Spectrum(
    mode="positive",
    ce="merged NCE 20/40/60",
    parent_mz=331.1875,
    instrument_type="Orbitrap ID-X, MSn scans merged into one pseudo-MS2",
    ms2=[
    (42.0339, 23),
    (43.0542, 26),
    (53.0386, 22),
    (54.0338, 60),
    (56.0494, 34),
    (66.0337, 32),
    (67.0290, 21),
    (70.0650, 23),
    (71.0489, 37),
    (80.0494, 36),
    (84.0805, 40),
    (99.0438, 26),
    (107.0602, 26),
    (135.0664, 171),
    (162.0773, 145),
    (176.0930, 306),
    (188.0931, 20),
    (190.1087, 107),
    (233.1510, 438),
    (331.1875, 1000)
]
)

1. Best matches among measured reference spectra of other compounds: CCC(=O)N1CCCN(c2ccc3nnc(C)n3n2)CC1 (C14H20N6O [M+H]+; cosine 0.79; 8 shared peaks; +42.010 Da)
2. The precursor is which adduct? [M+H]+
3. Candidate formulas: C12H27FN2O7 (0.0 ppm), C16H22N6O2 (-0.6 ppm), C16H30N2OS2 (+0.8 ppm), C18H25F3O2 (-1.3 ppm), C21H27FS (-4.6 ppm); 16 CHNOPSFCl formulas within 5 ppm
4. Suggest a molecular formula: C16H22N6O2
5. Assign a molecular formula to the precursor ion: C16H23N6O2+
6. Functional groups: amide
7. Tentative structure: Cc1nnc2ccc(N3CCCN(C(=O)C4CCOC4)CC3)nn12
